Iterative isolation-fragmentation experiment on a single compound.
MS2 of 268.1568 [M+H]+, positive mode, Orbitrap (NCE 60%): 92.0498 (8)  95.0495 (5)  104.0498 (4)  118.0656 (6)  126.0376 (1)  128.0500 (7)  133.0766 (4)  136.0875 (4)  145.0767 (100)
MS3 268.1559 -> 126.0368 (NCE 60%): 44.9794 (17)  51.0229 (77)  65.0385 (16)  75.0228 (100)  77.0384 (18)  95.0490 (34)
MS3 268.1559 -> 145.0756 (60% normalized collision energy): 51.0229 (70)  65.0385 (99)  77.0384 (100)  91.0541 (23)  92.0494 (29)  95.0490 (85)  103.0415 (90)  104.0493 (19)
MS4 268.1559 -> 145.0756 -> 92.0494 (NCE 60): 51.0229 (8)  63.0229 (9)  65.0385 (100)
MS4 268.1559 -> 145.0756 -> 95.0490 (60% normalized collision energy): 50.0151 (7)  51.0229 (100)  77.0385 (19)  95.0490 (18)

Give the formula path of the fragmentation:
C15H18N5+ -(C6H9N3)-> C9H9N2+ -(C3H3N)-> C6H6N+
1. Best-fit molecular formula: C15H17N5
2. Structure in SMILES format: Cc1cc(C)nc(NCc2nc3ccccc3n2C)n1
